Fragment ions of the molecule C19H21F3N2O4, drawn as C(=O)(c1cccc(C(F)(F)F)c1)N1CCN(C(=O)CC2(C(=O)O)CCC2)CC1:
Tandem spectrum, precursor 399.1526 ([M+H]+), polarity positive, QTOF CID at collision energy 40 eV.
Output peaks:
strong (>30%): 173.0215
medium (5-30%): 353.1478 259.1057 242.0794 216.0641 95.0498
weak (<5%): 311.1378 285.0854 145.0267
Collision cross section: 194.0
